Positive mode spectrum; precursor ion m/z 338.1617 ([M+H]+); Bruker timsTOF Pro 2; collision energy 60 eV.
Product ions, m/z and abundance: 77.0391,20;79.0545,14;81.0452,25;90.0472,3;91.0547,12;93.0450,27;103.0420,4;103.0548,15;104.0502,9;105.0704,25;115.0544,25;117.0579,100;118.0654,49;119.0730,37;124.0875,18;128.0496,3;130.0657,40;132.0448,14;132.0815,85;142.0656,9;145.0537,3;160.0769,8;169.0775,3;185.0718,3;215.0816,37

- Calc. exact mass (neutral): 337.1539
- Best-matching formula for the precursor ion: C18H20N5O2+
- Main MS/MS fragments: 215.0816 C12H11N2O2+; 124.0875 C6H10N3+; 105.0704 C8H9+; 103.0548 C8H7+; 93.0450 C5H5N2+; 81.0452 C4H5N2+; 79.0545 C6H7+; 77.0391 C6H5+
- Annotate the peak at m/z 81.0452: C4H5N2+
- From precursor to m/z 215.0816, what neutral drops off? C6H9N3
- Are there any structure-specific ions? 91.0547 = benzyl/tropylium; 77.0391 = phenyl
- Empirical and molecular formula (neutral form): C18H19N5O2
- Equivalents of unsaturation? 12
- Annotated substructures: amide; phenol; benzene ring; pyrazole
- In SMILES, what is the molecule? CCc1ccccc1-n1cc(O)c(C(=O)N(C)Cc2cnccn2)n1
- Annotated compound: 1-(2-ethylphenyl)-4-hydroxy-N-methyl-N-[(pyrazin-2-yl)methyl]-1H-pyrazole-3-carboxamide
